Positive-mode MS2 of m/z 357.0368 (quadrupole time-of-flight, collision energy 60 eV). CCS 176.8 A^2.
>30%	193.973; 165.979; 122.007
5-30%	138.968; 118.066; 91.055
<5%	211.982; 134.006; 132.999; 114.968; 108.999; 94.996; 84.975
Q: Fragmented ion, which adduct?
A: [M+H]+
Q: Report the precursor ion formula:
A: C17H13N2O3S2+
Q: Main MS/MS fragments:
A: 193.973 C8H4NOS2+; 165.979 C7H4NS2+; 118.066 C8H8N+
Q: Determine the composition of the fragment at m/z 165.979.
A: C7H4NS2+
Q: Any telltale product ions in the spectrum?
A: 91.055 = benzyl/tropylium
Q: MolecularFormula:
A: C17H12N2O3S2
Q: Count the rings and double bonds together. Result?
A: 13
Q: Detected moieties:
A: carboxylic acid, amide, benzene ring, thiophene, thiazole
Q: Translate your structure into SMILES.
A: O=C(O)C1CN(C(=O)c2csc(-c3ccsc3)n2)c2ccccc21
